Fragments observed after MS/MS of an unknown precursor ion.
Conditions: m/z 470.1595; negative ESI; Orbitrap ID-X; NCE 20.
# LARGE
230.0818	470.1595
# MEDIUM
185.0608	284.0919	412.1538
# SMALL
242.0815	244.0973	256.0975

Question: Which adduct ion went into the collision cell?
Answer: [M-H]-
Question: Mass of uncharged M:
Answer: 471.1682
Question: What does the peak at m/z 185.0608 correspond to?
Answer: C12H9O2-
Question: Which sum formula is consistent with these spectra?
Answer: C28H25NO6
Question: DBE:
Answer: 17
Question: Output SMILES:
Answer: CC(C)C(=O)c1cn(CC(=O)COc2ccc(Oc3ccccc3)cc2)c2ccc(C(=O)O)cc12
